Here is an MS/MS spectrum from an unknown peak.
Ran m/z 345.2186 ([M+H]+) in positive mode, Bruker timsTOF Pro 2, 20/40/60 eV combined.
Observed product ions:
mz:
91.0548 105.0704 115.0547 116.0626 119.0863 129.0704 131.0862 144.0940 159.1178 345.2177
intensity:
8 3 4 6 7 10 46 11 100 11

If [M+H]+ is correct, the neutral compound is 345.2186 - 1.0073 = 344.2113 Da.
Considering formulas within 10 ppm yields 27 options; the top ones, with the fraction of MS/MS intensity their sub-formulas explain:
C18H25FN6 -3.3 ppm, 100%
C20H28N2O3 +3.9 ppm, 100%
C25H28O -7.8 ppm, 100%
Although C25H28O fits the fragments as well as C20H28N2O3 does, the formula is C20H28N2O3 (+3.9 ppm, RDBE 8).
MS2 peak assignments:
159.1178 C12H15+, loss of C8H14N2O3
144.0940 C11H12+, loss of C9H17N2O3
131.0862 C10H11+, loss of C10H18N2O3
129.0704 C10H9+, loss of C10H20N2O3
119.0863 C9H11+, loss of C11H18N2O3
116.0626 C9H8+, loss of C11H21N2O3
91.0548 C7H7+, loss of C13H22N2O3
Substructures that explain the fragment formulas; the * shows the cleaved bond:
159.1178 *C1(c2cc(C)cc(C)c2)CCC1
Our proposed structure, C1CCN(C(=O)C2(c3cc(C)cc(C)c3)CCC2)CCN1C(=O)OC, matches the formula C20H28N2O3.
